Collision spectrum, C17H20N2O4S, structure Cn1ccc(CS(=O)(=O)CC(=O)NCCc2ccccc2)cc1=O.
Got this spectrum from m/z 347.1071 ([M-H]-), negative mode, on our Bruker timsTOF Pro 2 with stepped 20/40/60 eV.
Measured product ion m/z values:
63.9624	2	O2S-
92.0501	3	C6H6N-
94.0657	6	C6H8N-
107.0374	8	C6H5NO-
121.0535	13	C7H7NO-
122.0608	19	C7H8NO-
136.0768	100
200.0393	12	C8H10NO3S-
225.0456	2
241.1312	2
347.1062	17	C17H19N2O4S-
CCS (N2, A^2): 192.0
